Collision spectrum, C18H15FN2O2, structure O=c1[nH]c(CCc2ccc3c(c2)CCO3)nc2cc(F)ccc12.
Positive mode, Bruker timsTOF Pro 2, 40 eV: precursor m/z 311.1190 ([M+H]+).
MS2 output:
up to 5%: [77.039, 79.054, 103.054]
5 to 30%: [105.070]
over 30%: [133.065]
CCS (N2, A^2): 168.2
